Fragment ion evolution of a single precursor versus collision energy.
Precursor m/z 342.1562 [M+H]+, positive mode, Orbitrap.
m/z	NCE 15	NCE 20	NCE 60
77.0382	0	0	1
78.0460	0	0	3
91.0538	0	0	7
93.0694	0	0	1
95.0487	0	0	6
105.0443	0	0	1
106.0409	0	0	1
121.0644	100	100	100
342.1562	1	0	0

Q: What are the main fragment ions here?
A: 121.0644 C8H9O+
Q: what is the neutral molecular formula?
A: C17H19N5O3
Q: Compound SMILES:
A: COc1ccc(Cn2nnc(C(=O)NCc3cc(C)on3)c2C)cc1
